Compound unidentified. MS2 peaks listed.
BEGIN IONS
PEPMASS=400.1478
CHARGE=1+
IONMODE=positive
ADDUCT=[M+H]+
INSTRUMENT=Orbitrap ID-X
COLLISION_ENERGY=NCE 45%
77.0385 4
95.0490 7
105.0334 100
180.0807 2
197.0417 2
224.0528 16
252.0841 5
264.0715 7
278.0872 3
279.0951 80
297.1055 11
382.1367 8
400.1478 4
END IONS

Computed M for [M+H]+: 400.1478 - 1.0073 = 399.1405
Of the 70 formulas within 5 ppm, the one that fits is C24H21N3OS (0.0 ppm, RDBE 16).
Given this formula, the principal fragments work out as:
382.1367 C24H20N3S+, loss of water (H2O)
279.0951 C17H15N2S+, loss of C7H7NO
264.0715 C16H12N2S+, loss of C8H10NO
105.0334 C7H5O+, loss of C17H17N3S; benzoyl
77.0385 C6H5+, loss of C18H17N3OS; phenyl
Which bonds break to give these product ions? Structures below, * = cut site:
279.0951 *c1cc(-c2sc(CC)nc2-c2cccc(C)c2)ccn1
105.0334 *C(=O)c1ccccc1
77.0385 *c1ccccc1
ID: CCc1nc(-c2cccc(C)c2)c(-c2ccnc(NC(=O)c3ccccc3)c2)s1  FORMULA: C24H21N3OS
Any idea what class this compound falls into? Benzenoids > Benzene and substituted derivatives > Benzoic acids and derivatives
